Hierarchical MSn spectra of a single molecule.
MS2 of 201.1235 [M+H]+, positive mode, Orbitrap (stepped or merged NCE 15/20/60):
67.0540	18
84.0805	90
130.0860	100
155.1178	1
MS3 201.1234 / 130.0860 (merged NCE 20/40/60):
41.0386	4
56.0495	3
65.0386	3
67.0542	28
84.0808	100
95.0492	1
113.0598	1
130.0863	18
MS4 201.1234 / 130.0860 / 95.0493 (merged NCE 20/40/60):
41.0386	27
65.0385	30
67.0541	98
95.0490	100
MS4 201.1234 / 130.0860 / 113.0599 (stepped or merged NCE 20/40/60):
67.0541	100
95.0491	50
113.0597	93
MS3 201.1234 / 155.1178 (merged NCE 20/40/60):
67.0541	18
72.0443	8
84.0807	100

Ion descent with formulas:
C9H17N2O3+, minus C3H5NO gives C6H12NO2+, minus H5NO gives C6H7O+
C9H17N2O3+, minus C3H5NO gives C6H12NO2+, minus H3N gives C6H9O2+
C9H17N2O3+, minus CH2O2 gives C8H15N2O+
What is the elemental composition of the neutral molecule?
C9H16N2O3
Which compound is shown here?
1-[(ethylcarbamoyl)amino]cyclopentane-1-carboxylic acid
Enter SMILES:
C1CCCC1(NC(=O)NCC)C(=O)O
